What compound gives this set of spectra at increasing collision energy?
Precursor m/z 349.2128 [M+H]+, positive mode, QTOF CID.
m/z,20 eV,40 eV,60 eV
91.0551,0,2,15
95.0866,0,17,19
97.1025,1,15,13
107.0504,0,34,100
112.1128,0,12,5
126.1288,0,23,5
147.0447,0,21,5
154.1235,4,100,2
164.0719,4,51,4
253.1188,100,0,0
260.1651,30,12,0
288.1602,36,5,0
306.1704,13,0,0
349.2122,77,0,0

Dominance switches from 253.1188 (C12H17N2O4+) to 107.0504 (C7H7O+) across the collision energy range.
List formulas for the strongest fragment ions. 306.1704 C17H24NO4+; 288.1602 C17H22NO3+; 260.1651 C16H22NO2+; 253.1188 C12H17N2O4+; 164.0719 C9H10NO2+; 154.1235 C9H16NO+; 147.0447 C9H7O2+; 126.1288 C8H16N+
Chemical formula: C19H28N2O4
Enter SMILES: CC1CCC(NC(=O)COc2ccc(CC(=O)NCCO)cc2)CC1
